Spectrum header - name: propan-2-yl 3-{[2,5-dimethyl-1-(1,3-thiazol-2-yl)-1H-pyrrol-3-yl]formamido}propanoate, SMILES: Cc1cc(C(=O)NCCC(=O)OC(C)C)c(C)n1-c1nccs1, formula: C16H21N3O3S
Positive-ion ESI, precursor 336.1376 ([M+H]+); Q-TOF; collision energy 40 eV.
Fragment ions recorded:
{"x": [133.0771, 136.0220, 150.0382, 164.0176, 177.0490, 205.0440, 207.0396], "intensity": [2, 2, 2, 4, 11, 100, 5], "assignment": ["C8H9N2+", "", "", "", "C9H9N2S+", "C10H9N2OS+", ""]}
CCS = 183.9
